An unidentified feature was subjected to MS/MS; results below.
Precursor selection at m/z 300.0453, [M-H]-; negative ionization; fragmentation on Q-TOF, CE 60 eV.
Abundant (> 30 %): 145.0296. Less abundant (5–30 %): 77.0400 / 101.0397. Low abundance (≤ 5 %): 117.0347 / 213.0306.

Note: [M-H]- assumed; M = 300.0453 + 1.0073 = 301.0526 Da.
Formula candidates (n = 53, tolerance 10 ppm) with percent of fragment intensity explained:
C12H5F2N7O +0.7 ppm, 100%
C14H11N3O3S +1.5 ppm, 100%
C16H12ClNO3 +6.7 ppm, 100%
C12H8FN7S -6.7 ppm, 100%
C15H12NO4P +7.2 ppm, 100%
Both C14H11N3O3S and C12H5F2N7O annotate the same product ions, yet the formula is C14H11N3O3S (+1.5 ppm, RDBE 11).
Breaking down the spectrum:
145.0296 C9H5O2-, loss of C5H5N3OS
117.0347 C8H5O-, loss of C6H5N3O2S
101.0397 C8H5-, loss of C6H5N3O3S
We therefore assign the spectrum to c12ccccc1oc(C(=O)Nc1nnc(CC)s1)cc2=O, a compound of formula C14H11N3O3S.
